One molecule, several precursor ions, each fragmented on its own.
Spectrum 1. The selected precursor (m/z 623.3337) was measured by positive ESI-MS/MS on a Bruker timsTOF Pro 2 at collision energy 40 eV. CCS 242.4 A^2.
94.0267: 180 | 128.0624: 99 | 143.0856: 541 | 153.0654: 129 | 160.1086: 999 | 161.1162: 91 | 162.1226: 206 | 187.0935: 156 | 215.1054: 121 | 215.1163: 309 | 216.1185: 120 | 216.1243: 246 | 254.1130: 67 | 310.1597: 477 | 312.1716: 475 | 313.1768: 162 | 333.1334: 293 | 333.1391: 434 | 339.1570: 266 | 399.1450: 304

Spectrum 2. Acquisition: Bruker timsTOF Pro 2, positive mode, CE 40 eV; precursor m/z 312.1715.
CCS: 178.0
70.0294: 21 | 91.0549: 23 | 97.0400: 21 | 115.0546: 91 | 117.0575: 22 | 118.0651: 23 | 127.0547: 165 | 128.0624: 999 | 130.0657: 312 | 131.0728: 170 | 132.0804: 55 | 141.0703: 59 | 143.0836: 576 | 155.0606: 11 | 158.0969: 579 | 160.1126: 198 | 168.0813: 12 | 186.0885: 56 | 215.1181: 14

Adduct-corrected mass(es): 311.1632 from 623.3337 as [2M+H]+; 311.1642 from 312.1715 as [M+H]+.
formula: C18H21N3O2
fragments: from the [2M+H]+ precursor, 312.1716 C18H22N3O2+, 153.0654 C7H9N2O2+, 143.0856 C11H11+, 128.0624 C10H8+
smiles: CCc1noc(C)c1NC(=O)N1Cc2ccccc2C2(CC2)C1
